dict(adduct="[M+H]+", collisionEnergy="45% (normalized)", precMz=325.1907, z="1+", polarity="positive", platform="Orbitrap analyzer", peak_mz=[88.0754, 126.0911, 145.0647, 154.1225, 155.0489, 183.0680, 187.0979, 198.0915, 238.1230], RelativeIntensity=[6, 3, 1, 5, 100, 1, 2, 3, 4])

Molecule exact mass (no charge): 324.1838. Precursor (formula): C20H25N2O2+. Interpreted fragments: 155.0489 C11H7O+, 154.1225 C9H16NO+, 88.0754 C4H10NO+. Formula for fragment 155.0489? C11H7O+. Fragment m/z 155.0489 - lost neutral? C9H18N2O. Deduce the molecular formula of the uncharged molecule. C20H24N2O2. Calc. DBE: 10. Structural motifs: amide; tertiary amine; benzene ring; morpholine. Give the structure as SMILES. O=C(NCC1(N2CCOCC2)CCC1)c1cccc2ccccc12.
